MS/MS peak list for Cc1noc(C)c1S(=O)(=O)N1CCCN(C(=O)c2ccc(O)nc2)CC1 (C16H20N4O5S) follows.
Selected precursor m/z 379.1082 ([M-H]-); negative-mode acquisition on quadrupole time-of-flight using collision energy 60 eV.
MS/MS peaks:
#Ion m/z | Relative intensity % | Annotation
63.962 | 7 | O2S-
78.039 | 3 | C2H8NS-
93.024 | 14 | 
94.030 | 18 | C5H4NO-
95.038 | 5 | 
99.093 | 14 | C5H11N2-
120.045 | 6 | 
122.019 | 5 | 
122.059 | 3 | 
122.070 | 3 | 
123.030 | 3 | 
149.073 | 3 | C8H9N2O-
163.051 | 15 | C8H7N2O2-
163.057 | 3 | 
175.052 | 3 | C9H7N2O2-
176.052 | 4 | 
177.064 | 7 | 
218.096 | 8 | C8H16N3O2S-
220.109 | 100 | C11H14N3O2-
258.151 | 3 | 
Ion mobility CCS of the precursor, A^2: 190.5
